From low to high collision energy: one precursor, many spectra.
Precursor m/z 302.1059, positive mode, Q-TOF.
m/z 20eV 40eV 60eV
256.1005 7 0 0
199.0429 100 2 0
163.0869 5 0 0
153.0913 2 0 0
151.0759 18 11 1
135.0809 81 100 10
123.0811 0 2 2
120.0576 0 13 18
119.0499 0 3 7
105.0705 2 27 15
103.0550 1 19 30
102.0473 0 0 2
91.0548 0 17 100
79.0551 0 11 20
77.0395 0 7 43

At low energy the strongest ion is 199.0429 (C9H11O3S+), but at high energy 91.0548 (C7H7+) outgrows it.
adduct: [M+H]+
fragments: 199.0429 C9H11O3S+; 135.0809 C9H11O+; 120.0576 C8H8O+; 105.0705 C8H9+; 103.0550 C8H7+; 91.0548 C7H7+; 77.0395 C6H5+
formula: C13H19NO5S
smiles: Cc1cc(OC)c(C)cc1S(=O)(=O)N(C)C(C)C(=O)O
